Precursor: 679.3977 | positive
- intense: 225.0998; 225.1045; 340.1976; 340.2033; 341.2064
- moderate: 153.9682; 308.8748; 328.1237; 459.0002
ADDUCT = [2M+H]+
FORMULA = C20H25N3O2
GROUPS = alcohol; urea; benzene ring; pyridine
SMILES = CC(NC(=O)NC1CCCCC1O)c1ccc(-c2ccncc2)cc1
NAME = 3-(2-hydroxycyclohexyl)-1-{1-[4-(pyridin-4-yl)phenyl]ethyl}urea
INSTRUMENT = Bruker timsTOF Pro 2
COLLISION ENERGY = 60 eV
CCS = 274.8
